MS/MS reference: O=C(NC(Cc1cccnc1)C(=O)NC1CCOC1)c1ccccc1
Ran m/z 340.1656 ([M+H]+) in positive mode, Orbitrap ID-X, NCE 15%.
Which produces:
m/z 105.0336 | 143 = C7H5O+; 209.1074 | 30 = C14H13N2+; 219.1129 | 22 = C12H15N2O2+; 225.1024 | 493 = C14H13N2O+; 253.0973 | 887 = C15H13N2O2+; 340.1656 | 1000 = C19H22N3O3+.
